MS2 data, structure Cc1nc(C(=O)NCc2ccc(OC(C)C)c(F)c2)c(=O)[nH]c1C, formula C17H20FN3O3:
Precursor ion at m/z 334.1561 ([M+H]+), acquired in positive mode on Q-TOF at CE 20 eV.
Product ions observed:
    m/z (Th)    Intensity   annotation
    125.0406         1000      C7H6FO+
    151.0508           20
    167.0871          113    C10H12FO+
    168.0786           90
    334.1569           35 C17H21FN3O3+
